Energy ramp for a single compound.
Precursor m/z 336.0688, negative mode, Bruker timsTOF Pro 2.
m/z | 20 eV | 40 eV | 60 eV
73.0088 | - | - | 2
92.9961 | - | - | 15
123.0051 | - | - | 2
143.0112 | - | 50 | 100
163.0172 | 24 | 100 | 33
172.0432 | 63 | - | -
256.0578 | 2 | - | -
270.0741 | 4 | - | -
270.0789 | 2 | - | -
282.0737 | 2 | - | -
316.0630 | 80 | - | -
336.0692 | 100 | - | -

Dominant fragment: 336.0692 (C14H14F4NO2S-) at low energy, 143.0112 (C7H2F3-) at high energy.
{"adduct": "[M-H]-", "fragments": "316.0630 C14H13F3NO2S-, 172.0432 C7H10NO2S-, 163.0172 C7H3F4-, 143.0112 C7H2F3-", "formula": "C14H15F4NO2S", "smiles": "O=C(NCC1(O)CCSCC1)c1cccc(C(F)(F)F)c1F"}
